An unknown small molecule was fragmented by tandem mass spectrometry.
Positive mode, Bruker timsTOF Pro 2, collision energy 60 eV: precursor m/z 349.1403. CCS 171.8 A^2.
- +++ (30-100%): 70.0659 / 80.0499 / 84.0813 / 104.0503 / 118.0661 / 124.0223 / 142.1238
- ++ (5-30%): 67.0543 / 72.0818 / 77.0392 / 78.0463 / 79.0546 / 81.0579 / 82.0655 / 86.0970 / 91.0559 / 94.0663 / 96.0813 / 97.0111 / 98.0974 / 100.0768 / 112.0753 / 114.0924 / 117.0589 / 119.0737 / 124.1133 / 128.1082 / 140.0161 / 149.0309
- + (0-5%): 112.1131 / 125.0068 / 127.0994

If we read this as [M+H]+, the neutral should be 349.1403 - 1.0073 = 348.1330 Da.
83 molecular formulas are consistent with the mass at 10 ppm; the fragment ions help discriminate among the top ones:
C18H24N2OS2 +0.1 ppm, 94%
C10H20N8O4S +0.6 ppm, 97%
C15H22F2N2O3S +3.2 ppm, 96%
C15H25FN2O2S2 -3.2 ppm, 96%
C15H17FN6O3 -4.6 ppm, 89%
Fragment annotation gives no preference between C15H22F2N2O3S and C10H20N8O4S; C15H22F2N2O3S is the formula (+3.2 ppm, RDBE 5).
Sub-formulas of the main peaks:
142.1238 C8H16NO+, loss of C7H7F2NO2S
98.0974 C6H12N+, loss of C9H11F2NO3S
84.0813 C5H10N+, loss of C10H13F2NO3S
80.0499 C5H6N+, loss of C10H17F2NO3S
70.0659 C4H8N+, loss of C11H15F2NO3S
Cleavage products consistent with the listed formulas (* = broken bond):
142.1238 *CCN1CC(C)OC(C)C1
Answer: 2-difluoromethanesulfonyl-N-[2-(2,6-dimethylmorpholin-4-yl)ethyl]aniline; C15H22F2N2O3S; CC1CN(CCNc2ccccc2S(=O)(=O)C(F)F)CC(C)O1
